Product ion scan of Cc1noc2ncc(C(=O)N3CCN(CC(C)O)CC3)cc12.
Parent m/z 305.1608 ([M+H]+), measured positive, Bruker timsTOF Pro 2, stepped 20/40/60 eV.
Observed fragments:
strong (>30%): 161.0356 305.1618
medium (5-30%): 133.0405 134.0262 230.0934 262.1201 287.1512
weak (<5%): 78.0341 105.0451 106.0293 127.1236 143.1187 204.0781 244.1091
Ion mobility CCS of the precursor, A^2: 180.6
